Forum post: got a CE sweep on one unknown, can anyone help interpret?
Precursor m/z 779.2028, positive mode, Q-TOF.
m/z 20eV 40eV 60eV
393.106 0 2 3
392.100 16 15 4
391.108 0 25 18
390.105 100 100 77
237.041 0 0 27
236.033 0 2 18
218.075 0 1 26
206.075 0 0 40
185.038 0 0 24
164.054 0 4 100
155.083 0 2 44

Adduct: [2M+H]+
Fragments: 206.075 C10H12N3S+, 185.038 C7H9N2O2S+
Formula: C17H19N5O2S2
Smiles: Cc1cccc(Nc2nnc(SCc3cc(=O)n(C)c(=O)n3C)s2)c1C
